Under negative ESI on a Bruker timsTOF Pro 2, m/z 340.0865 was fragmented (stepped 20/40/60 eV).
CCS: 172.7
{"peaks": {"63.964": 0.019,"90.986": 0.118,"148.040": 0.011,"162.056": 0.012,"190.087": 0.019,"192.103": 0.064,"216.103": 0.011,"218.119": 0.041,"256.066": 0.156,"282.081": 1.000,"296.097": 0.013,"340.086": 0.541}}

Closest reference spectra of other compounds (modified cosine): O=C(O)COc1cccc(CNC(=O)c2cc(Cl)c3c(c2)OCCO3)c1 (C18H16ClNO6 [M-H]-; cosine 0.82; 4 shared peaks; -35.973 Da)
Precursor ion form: [M-H]-
Formula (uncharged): C15H19NO6S
Peak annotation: 282.081 C13H16NO4S-; 256.066 C11H14NO4S-; 218.119 C13H16NO2-; 192.103 C11H14NO2-; 90.986 C2H3O2S-
Translate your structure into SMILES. CC1CN(C(=O)c2cccc(OCC(=O)O)c2)CCS(=O)(=O)C1
